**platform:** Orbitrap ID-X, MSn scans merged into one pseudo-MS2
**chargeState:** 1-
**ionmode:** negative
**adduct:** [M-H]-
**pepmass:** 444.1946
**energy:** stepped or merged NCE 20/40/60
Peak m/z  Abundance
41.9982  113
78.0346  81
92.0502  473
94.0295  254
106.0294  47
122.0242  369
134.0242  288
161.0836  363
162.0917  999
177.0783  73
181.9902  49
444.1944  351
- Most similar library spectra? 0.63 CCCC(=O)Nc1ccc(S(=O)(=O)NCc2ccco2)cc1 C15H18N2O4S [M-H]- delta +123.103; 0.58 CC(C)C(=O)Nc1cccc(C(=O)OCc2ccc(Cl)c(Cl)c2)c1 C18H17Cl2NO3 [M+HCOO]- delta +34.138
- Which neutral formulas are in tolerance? C17H29FN7O4P (+3.6 ppm), C23H31N3O4S (-3.7 ppm), C18H34F2NO7P (-5.0 ppm); 67 CHNOPSFCl formulas within 5 ppm
- Formula: C23H31N3O4S
- Note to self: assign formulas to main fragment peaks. 162.0917 C10H12NO-; 161.0836 C10H11NO-; 92.0502 C6H6N-
- Characteristic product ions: 41.9982 = cyanate
- Rings/DBs: 10
- Resolved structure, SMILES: CC(C)C(=O)Nc1ccc(S(=O)(=O)NCCCN2CCOC(c3ccccc3)C2)cc1
